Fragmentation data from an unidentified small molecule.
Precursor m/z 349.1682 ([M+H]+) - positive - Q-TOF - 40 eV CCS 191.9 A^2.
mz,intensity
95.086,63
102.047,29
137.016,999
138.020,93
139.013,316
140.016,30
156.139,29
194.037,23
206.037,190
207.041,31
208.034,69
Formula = C19H25ClN2O2
Smiles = Cc1nc(CN(C)C2(CO)CCC(C)C2)oc1-c1ccc(Cl)cc1
